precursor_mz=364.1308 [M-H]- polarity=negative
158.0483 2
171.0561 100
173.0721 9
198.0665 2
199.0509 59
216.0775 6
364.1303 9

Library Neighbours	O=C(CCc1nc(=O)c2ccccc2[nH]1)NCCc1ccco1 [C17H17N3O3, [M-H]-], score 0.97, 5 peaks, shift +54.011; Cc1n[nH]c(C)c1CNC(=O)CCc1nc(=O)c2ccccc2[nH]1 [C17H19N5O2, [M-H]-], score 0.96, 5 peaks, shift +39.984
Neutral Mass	365.1376
Candidate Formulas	C14H24ClF4NO3 (0.0 ppm), C20H19N3O4 (+1.4 ppm), C23H18F3N (-2.9 ppm), C9H20F4N7O2P (+7.8 ppm), C13H26ClF2NO6 (-9.8 ppm); 90 CHNOPSFCl formulas within 10 ppm
Formula	C20H19N3O4
Fragments	216.0775 C11H10N3O2-, 199.0509 C11H7N2O2-, 173.0721 C10H9N2O-, 171.0561 C10H7N2O-
Rdbe	13
Smiles	O=C(CCc1nc2ccccc2c(=O)[nH]1)NCCc1ccc2c(c1)OCO2
Instrument	Bruker timsTOF Pro 2
Collision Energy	40 eV
Ccs	182.9
